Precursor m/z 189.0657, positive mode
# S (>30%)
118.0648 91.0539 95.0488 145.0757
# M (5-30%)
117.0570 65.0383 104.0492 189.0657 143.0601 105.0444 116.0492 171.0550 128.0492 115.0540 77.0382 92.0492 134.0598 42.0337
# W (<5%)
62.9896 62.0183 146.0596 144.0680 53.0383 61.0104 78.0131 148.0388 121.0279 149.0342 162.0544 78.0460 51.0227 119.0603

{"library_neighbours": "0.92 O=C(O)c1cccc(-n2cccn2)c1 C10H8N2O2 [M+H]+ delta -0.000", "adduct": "[M+H]+", "formula": "C10H8N2O2", "groups": "carboxylic acid; benzene ring; pyrazole", "name": "4-(1H-Pyrazol-1-yl)benzoic acid", "smiles": "O=C(O)c1ccc(-n2cccn2)cc1", "instrument": "Orbitrap ID-X", "collision_energy": "NCE 45%"}
